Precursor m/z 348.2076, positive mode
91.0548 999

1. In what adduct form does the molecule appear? [M+H]+
2. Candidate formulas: C22H25N3O (+1.6 ppm), C14H26F5N3O (+2.1 ppm), C15H22FN9 (+6.1 ppm), C17H31FNO3P (-6.4 ppm), C11H25N9O4 (-7.6 ppm); 27 CHNOPSFCl formulas within 10 ppm
3. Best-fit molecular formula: C22H25N3O
4. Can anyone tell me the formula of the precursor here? C22H26N3O+
5. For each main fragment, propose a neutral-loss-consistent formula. 91.0548 C7H7+
6. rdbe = 12
7. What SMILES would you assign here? c1ccc(Cn2cc(CNCC3CCOC3c3ccccc3)cn2)cc1
8. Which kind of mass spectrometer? Bruker timsTOF Pro 2
9. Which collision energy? 60 eV
10. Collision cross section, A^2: 186.0
